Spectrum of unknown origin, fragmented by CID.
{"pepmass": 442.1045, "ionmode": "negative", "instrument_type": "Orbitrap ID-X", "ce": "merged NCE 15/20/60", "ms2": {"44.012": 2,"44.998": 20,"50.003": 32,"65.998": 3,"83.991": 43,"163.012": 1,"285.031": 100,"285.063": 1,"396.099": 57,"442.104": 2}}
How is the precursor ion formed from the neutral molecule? [M+HCOO]-. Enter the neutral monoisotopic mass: 397.1072. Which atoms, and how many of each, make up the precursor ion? C19H19F3N3O4S-. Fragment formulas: 396.099 C18H17F3N3O2S-, 50.003 C3N-. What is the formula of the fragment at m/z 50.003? C3N-. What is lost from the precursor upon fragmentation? CH2O2 (formic acid from the adduct) to 396.099. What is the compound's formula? C18H18F3N3O2S. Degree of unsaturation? 10. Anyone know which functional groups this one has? amide, benzene ring, thiazole, trifluoromethyl. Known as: N2-CYCLOPENTYL-N4-{[3-(TRIFLUOROMETHYL)PHENYL]METHYL}-1,3-THIAZOLE-2,4-DICARBOXAMIDE. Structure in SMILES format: c1ccc(C(F)(F)F)cc1CNC(=O)c1csc(C(=O)NC2CCCC2)n1.
